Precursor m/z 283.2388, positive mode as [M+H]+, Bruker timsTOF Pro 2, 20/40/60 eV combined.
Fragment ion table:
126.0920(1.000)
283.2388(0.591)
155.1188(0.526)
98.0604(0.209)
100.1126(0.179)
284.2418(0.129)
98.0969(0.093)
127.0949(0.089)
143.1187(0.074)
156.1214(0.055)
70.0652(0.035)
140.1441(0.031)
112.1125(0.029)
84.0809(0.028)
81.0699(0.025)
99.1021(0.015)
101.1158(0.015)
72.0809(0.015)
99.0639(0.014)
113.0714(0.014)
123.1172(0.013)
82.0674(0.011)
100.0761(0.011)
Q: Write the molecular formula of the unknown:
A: C16H30N2O2
Q: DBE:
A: 3
Q: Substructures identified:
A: urea
Q: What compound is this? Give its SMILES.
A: C=C(C)CN(CC)C(=O)NCC1CCOC1C(C)(C)C
